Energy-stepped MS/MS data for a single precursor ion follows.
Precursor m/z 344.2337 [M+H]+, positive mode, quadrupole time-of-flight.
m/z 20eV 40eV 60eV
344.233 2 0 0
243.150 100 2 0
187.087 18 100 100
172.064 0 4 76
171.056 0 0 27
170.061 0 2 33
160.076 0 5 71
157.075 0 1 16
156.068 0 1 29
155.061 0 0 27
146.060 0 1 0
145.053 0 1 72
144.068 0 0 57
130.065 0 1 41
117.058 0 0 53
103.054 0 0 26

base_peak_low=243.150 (C15H19N2O+); base_peak_high=187.087 (C11H11N2O+)
Fragments: 243.150 C15H19N2O+, 187.087 C11H11N2O+, 172.064 C10H8N2O+, 171.056 C10H7N2O+, 170.061 C11H8NO+, 157.075 C10H9N2+, 156.068 C10H8N2+, 155.061 C10H7N2+
Formula: C20H29N3O2
Smiles: COc1cccc(-c2nn(C(C)(C)C)cc2CNC2CCC(O)C2)c1
